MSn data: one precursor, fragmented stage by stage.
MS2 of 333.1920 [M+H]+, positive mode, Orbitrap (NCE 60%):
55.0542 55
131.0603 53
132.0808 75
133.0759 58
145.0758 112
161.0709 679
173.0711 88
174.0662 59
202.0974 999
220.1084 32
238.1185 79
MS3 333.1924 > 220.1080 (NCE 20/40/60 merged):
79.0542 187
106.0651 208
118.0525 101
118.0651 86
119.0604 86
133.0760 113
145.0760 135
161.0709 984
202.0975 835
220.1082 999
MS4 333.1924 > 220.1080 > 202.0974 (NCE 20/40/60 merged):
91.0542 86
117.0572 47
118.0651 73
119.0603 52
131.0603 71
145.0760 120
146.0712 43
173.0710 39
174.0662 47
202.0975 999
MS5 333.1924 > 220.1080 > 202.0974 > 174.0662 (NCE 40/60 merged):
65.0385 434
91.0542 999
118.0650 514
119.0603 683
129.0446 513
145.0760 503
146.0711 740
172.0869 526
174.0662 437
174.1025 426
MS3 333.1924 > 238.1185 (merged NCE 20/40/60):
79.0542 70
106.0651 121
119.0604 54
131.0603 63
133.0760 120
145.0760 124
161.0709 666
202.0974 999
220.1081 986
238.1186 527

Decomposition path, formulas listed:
C17H25N4O3+ -(C6H11NO)-> C11H14N3O2+ -(H2O)-> C11H12N3O+ -(C2H4)-> C9H8N3O+
Molecular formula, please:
C17H24N4O3
Propose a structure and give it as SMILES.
N1(C(=O)c2cnn3c2CC(CNC(C)=O)CC3)CCOCC12CC2
